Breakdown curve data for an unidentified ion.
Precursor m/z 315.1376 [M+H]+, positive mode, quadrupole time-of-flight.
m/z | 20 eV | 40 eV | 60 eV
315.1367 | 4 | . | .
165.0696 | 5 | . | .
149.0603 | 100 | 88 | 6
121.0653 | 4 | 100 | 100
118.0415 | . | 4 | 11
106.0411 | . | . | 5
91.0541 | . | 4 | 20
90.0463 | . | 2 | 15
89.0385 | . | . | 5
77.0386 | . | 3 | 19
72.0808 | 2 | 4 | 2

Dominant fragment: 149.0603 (C9H9O2+) at low energy, 121.0653 (C8H9O+) at high energy.
- Main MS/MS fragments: 149.0603 C9H9O2+, 121.0653 C8H9O+, 118.0415 C8H6O+, 91.0541 C7H7+, 90.0463 C7H6+, 77.0386 C6H5+
- Proposed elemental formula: C14H22N2O4S
- Structural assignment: CCN(CC)S(=O)(=O)N(C)Cc1ccc(C(=O)OC)cc1
